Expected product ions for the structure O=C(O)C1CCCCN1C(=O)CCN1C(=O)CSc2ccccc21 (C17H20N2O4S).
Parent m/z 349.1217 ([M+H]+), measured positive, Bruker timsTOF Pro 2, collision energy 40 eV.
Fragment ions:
84.082	4
117.058	8
138.092	7
150.038	100
166.033	10
178.033	35
206.019	10
220.043	7
CCS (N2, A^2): 179.9
